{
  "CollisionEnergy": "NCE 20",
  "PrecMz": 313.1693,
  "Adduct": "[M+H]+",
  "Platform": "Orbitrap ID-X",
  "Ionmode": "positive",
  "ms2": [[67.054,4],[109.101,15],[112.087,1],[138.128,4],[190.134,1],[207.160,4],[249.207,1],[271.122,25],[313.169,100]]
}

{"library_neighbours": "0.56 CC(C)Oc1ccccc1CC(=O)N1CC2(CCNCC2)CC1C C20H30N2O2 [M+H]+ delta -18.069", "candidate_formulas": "C14H24N4O2S (+0.1 ppm), C13H26ClFN2O3 (+1.4 ppm), C11H25FN4O3S (-3.6 ppm), C13H28O6S (+4.4 ppm); 13 CHNOPSFCl formulas within 5 ppm", "formula": "C14H24N4O2S", "neutral_losses": "C3H6 (propene) to 271.122", "groups": "sulfonamide", "smiles": "n1cnc(CNS(=O)(=O)CC23CCC(CC2)C3)n1C(C)C"}
